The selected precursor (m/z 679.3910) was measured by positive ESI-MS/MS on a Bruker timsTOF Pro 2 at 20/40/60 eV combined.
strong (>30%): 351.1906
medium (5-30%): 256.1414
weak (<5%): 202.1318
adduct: [2M+Na]+
formula: C17H24N6O
fragments: 351.1906 C17H24N6NaO+; 256.1414 C13H19N3NaO+
name: 1-{2-[(3,5-dimethyl-1H-pyrazol-1-yl)methyl]pyrrolidin-1-yl}-3-[(pyrimidin-2-yl)amino]propan-1-one
smiles: n1cccnc1NCCC(=O)N1CCCC1Cn1nc(C)cc1C
